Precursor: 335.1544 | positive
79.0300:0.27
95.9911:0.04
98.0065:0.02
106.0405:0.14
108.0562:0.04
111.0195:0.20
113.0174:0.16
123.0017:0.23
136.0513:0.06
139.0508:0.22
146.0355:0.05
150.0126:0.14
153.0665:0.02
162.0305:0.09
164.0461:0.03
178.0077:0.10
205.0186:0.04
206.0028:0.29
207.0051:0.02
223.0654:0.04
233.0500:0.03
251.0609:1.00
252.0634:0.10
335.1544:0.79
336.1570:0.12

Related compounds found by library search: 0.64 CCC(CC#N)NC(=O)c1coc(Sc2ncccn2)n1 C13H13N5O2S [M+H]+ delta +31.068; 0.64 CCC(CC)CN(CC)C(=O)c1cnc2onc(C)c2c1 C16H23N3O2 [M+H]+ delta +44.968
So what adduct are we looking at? [M+H]+
Which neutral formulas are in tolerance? C16H22N4O2S (+2.3 ppm), C11H22F4N4OS (+6.2 ppm), C16H19FN4O3 (+9.0 ppm); 55 CHNOPSFCl formulas within 10 ppm
Which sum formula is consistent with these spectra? C16H22N4O2S
Top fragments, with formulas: 251.0609 C10H11N4O2S+, 206.0028 C8H4N3O2S+, 139.0508 C6H7N2O2+, 123.0017 C5H3N2S+, 79.0300 C4H3N2+
In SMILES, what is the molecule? CCC(CC)CN(CC)C(=O)c1coc(Sc2ncccn2)n1
Instrument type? Bruker timsTOF Pro 2
Energy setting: stepped 20/40/60 eV
Collision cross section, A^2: 180.2
